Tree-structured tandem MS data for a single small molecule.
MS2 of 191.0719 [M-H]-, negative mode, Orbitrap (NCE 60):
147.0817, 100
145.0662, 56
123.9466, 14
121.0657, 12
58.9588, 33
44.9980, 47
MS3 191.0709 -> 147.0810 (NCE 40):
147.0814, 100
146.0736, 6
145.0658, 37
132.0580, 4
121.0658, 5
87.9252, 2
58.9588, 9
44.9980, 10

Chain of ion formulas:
C11H11O3- -(CO2)-> C10H11O-
Formula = C11H12O3
Smiles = Cc1cc2c(cc1C)C(C(=O)O)CO2
Name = 5,6-dimethyl-2,3-dihydro-1-benzofuran-3-carboxylic acid
